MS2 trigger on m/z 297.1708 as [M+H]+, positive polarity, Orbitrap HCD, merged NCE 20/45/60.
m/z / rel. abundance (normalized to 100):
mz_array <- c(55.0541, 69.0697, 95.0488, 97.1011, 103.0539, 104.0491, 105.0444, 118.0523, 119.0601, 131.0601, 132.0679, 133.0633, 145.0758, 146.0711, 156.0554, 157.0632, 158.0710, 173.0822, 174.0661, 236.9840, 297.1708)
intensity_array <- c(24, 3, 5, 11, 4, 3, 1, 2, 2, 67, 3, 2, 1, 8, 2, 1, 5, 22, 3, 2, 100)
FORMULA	C17H20N4O
SMILES	CC1(C)CCCC1c1nc(Cc2ccc3cn[nH]c3c2)no1
